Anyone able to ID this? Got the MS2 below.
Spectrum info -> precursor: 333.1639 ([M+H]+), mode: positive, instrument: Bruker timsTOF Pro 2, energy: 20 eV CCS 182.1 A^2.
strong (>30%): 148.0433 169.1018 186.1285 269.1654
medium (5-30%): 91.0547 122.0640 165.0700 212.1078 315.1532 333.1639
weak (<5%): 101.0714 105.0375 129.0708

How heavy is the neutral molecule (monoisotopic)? 332.1558. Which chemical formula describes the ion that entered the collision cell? C18H25N2O2S+. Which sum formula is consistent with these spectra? C18H24N2O2S. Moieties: urea, benzene ring, pyrrolidine. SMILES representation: CC(CS(C)=O)NC(=O)N1C2C=C(c3ccccc3)CC1CC2. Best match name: N-(1-methanesulfinylpropan-2-yl)-3-phenyl-8-azabicyclo[3.2.1]oct-2-ene-8-carboxamide.
